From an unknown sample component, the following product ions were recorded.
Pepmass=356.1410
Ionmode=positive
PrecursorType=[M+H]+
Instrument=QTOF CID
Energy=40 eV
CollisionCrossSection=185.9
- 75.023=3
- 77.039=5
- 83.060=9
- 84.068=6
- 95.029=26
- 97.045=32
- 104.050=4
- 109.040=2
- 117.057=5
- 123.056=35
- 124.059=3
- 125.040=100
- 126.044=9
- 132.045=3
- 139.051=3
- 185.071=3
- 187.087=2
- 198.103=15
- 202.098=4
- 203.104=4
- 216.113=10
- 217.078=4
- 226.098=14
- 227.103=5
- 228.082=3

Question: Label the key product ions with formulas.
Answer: 125.040 C7H6FO+; 97.045 C6H6F+; 95.029 C6H4F+
Question: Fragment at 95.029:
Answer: C6H4F+
Question: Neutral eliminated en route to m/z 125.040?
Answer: C12H13N3O2
Question: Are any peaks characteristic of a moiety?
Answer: 77.039 = phenyl
Question: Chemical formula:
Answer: C19H18FN3O3
Question: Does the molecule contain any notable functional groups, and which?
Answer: amide, benzene ring, pyrazole, aryl fluoride
Question: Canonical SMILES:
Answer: Cc1c(NC(=O)COc2ccc(F)cc2)c(=O)n(-c2ccccc2)n1C
Question: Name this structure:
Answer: N-(1,5-dimethyl-3-oxo-2-phenyl-2,3-dihydro-1H-pyrazol-4-yl)-2-(4-fluorophenoxy)acetamide
